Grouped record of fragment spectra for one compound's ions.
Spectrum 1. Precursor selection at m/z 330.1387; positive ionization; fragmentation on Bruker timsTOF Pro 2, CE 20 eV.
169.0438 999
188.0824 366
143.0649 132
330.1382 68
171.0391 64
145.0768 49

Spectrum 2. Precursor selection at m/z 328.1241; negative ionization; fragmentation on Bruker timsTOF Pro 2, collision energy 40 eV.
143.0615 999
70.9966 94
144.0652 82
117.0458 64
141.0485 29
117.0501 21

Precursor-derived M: 329.1314 from 330.1387 as [M+H]+, 329.1314 from 328.1241 as [M-H]-.
Formula: C16H19N5OS
Which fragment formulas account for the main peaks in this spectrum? from the [M-H]- precursor, 143.0615 C9H7N2-; 117.0458 C7H5N2-
2D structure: Cc1nc(N(C)C)sc1C(=O)NC(C)c1nc2ccccc2[nH]1
